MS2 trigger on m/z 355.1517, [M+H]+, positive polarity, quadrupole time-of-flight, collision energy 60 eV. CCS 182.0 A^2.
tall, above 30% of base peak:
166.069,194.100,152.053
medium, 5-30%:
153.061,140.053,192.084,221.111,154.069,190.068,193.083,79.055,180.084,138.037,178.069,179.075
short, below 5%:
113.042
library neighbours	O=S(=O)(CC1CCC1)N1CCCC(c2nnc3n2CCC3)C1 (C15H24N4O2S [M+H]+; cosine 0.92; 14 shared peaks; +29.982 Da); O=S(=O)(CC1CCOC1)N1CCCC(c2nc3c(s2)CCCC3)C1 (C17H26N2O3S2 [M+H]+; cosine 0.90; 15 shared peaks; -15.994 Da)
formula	C17H26N2O2S2
rdbe	6
smiles	C1CCN(S(=O)(=O)CC2CCC2)CC1c1nc2c(s1)CCCC2
